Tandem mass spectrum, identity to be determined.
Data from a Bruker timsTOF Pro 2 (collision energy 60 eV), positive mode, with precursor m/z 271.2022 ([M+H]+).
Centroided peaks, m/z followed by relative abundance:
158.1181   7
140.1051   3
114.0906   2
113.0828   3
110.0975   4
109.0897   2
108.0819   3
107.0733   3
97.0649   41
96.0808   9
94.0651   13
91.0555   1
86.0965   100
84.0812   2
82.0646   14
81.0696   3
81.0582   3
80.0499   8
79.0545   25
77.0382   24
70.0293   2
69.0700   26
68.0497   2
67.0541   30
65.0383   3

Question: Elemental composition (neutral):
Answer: C14H26N2O3
Question: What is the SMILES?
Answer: CCCCC(N)C(=O)N1CCOC2(CCOCC2)C1
